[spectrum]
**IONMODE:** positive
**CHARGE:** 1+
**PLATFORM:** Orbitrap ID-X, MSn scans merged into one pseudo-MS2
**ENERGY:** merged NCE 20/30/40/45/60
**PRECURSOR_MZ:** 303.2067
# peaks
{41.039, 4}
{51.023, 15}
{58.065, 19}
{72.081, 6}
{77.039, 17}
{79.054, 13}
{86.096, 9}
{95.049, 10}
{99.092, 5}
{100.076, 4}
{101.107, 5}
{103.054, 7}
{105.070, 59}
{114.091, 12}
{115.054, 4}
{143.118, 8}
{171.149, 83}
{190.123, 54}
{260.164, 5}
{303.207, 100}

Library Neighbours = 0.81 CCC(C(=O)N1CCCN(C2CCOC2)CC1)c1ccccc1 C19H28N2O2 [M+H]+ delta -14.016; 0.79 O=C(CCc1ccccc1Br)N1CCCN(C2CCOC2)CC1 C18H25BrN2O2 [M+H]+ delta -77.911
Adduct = [M+H]+
Neutral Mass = 302.1994
Candidate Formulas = C18H26N2O2 (0.0 ppm), C13H27ClN6 (+2.8 ppm), C13H26F4N2O (+4.3 ppm); 6 CHNOPSFCl formulas within 5 ppm
Formula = C18H26N2O2
Diagnostic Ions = 77.039 = phenyl
Rdbe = 7
Smiles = C1CC(N2CCCN(C(=O)Cc3cccc(C)c3)CC2)CO1
